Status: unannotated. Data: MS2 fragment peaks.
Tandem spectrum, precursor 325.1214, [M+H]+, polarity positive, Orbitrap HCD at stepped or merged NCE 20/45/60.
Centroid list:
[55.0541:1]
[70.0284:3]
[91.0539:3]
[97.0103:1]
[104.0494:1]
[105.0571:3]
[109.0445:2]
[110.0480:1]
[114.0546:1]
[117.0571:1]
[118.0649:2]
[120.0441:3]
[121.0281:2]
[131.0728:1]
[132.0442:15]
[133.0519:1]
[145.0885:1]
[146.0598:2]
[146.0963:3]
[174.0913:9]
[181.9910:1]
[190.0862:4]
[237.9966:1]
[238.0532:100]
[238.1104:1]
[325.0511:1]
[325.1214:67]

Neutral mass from [M+H]+: 325.1214 - 1.0073 = 324.1141 Da.
Considering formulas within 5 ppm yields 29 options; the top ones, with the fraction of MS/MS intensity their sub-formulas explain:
C15H20N2O4S -0.8 ppm, 98%
C13H14F2N6O2 -1.6 ppm, 98%
C16H13FN6O +2.0 ppm, 94%
C9H21N6O3PS +2.4 ppm, 87%
Candidates C15H20N2O4S and C13H14F2N6O2 explain the spectrum equally; C15H20N2O4S is correct (-0.8 ppm, RDBE 7).
Explaining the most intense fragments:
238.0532 C11H12NO3S+, loss of morpholine (C4H9NO)
190.0862 C11H12NO2+, loss of C4H9NO2S
174.0913 C11H12NO+, loss of C4H9NO3S
146.0963 C10H12N+, loss of C5H9NO4S
132.0442 C8H6NO+, loss of C7H15NO3S
120.0441 C7H6NO+, loss of C8H15NO3S
105.0571 C7H7N+, loss of C8H14NO4S
Formula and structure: C15H20N2O4S; O=C(c1ccc(N2CCCCS2(=O)=O)cc1)N1CCOCC1
